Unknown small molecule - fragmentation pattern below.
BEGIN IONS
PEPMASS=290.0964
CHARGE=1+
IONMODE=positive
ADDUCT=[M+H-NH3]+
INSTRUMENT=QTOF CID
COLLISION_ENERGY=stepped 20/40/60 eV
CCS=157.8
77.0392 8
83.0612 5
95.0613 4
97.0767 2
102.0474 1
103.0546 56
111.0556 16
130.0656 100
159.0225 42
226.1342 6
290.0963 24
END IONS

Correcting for [M+H-NH3]+, the parent compound comes out at 290.0964 + 16.0193 = 306.1157 Da.
Accurate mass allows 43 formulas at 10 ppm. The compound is C14H18N4O2S (+2.0 ppm, 8 rings plus double bonds).
Which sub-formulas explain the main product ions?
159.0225 C5H7N2O2S+, loss of C9H9N
130.0656 C9H8N+, loss of C5H8N2O2S
103.0546 C8H7+, loss of C6H9N3O2S
95.0613 C5H7N2+, loss of C9H9NO2S
83.0612 C4H7N2+, loss of C10H9NO2S
77.0392 C6H5+, loss of C8H11N3O2S; phenyl
Likely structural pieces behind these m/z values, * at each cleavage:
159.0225 *S(=O)(=O)c1c(C)cnn1C
130.0656 *C1Cc2ccccc2C1N
95.0613 *c1c(C)cnn1C
77.0392 *c1ccccc1*
ID: Cc1cnn(C)c1S(=O)(=O)NC1Cc2ccccc2C1N  FORMULA: C14H18N4O2S
